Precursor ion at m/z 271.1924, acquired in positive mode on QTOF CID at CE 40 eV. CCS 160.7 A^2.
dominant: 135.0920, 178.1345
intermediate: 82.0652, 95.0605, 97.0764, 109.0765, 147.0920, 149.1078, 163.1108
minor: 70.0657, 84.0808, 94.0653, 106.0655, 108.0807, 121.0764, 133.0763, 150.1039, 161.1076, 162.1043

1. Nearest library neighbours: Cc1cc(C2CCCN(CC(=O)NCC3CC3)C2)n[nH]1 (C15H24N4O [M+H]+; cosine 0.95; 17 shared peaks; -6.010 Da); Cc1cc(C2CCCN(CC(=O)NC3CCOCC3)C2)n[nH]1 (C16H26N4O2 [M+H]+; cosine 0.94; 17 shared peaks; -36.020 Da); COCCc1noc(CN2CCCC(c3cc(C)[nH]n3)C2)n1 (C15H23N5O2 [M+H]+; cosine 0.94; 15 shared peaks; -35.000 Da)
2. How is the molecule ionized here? [M+H]+
3. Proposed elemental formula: C16H22N4
4. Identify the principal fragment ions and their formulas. 178.1345 C10H16N3+; 149.1078 C9H13N2+; 135.0920 C8H11N2+; 109.0765 C6H9N2+; 95.0605 C5H7N2+
5. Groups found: tertiary amine; pyridine; piperidine; pyrazole
6. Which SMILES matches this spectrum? Cc1cc(C2CCCN(CCc3ccccn3)C2)n[nH]1
